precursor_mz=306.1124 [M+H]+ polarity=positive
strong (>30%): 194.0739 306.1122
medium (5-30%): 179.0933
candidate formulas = C14H16ClN5O (+2.6 ppm), C7H18F2N5O4P (-4.3 ppm), C9H16FN7O2S (-6.2 ppm), C9H16ClF4N5 (+6.8 ppm), C15H11N7O (+8.6 ppm); 47 CHNOPSFCl formulas within 10 ppm
formula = C14H16ClN5O
fragments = 194.0739 C11H13ClN+; 179.0933 C8H11N4O+
name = N-[1-(2-chlorophenyl)piperidin-3-yl]-1H-1,2,3-triazole-4-carboxamide
smiles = O=C(NC1CCCN(c2ccccc2Cl)C1)c1c[nH]nn1
instrument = Bruker timsTOF Pro 2
collision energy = 20 eV
ccs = 167.8
